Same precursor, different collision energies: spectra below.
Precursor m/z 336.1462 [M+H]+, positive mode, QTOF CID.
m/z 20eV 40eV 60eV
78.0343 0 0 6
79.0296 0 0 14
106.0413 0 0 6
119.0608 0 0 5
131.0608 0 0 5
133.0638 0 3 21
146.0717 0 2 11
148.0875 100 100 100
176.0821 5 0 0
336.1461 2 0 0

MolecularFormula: C18H17N5O2. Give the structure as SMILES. c1cnc(N2CCCC2c2nc(-c3ccc4c(c3)CCO4)no2)nc1.
